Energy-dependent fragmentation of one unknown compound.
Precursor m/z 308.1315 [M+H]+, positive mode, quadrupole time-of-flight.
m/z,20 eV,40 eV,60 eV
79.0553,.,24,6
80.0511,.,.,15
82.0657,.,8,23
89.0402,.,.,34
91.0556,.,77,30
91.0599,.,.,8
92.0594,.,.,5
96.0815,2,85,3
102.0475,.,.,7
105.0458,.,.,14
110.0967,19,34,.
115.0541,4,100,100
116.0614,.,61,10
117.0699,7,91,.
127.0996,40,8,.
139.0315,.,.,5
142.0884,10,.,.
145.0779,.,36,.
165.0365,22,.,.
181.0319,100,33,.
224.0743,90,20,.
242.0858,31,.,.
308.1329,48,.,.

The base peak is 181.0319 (C9H9O2S+) when the collision energy is low and 115.0541 (C9H7+) when it is high.
Product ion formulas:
242.0858 C11H16NO3S+, 224.0743 C11H14NO2S+, 181.0319 C9H9O2S+, 165.0365 C9H9OS+, 127.0996 C7H13NO+, 117.0699 C9H9+, 116.0614 C9H8+, 115.0541 C9H7+
What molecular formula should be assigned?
C16H21NO3S
Enter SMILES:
O=S(=O)(c1ccc(C2CC2)cc1)N1CCOCC2(CC2)C1
